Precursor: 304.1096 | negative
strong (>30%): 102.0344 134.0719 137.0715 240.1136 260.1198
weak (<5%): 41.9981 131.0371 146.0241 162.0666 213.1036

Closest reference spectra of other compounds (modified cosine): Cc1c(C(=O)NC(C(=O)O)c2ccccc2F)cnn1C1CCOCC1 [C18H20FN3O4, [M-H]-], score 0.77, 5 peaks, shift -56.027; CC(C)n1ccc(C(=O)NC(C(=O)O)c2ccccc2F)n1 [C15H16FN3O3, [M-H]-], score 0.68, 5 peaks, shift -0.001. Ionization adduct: [M-H]-. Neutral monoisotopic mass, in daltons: 305.1176. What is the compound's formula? C15H16FN3O3. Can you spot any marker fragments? 41.9981 = cyanate. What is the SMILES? Cc1nn(C)c(C)c1C(=O)NC(C(=O)O)c1ccccc1F. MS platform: Orbitrap ID-X. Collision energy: NCE 20%.
